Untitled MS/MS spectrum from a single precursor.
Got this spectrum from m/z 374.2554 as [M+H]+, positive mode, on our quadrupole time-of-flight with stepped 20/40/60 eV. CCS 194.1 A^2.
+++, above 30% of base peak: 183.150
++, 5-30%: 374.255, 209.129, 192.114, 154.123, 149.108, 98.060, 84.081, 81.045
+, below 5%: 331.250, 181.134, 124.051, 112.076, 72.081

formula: C20H31N5O2
smiles: O=C(NCc1ccn(C2CCCC2)n1)N1CCCC(C(=O)N2CCCC2)C1
